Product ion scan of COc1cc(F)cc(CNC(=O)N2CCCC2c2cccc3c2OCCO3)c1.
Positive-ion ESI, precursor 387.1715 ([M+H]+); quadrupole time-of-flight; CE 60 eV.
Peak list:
strong | 70.0657 115.0549 117.0705 118.0418 139.0560 149.0604 174.0684 189.0919
